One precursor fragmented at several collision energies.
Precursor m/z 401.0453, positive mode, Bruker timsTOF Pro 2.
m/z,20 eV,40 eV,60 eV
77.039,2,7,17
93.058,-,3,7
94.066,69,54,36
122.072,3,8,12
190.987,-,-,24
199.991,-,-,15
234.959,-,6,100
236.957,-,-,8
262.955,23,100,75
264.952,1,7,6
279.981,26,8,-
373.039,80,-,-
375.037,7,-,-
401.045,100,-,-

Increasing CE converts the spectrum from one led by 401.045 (C16H13ClF3N4OS+) to one led by 234.959 (C9H3ClF3S+).
1. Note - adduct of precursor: [M+H]+
2. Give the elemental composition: C16H12ClF3N4OS
3. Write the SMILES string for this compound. O=C(NC1CCc2[nH]nnc2C1)c1sc2cc(C(F)(F)F)ccc2c1Cl
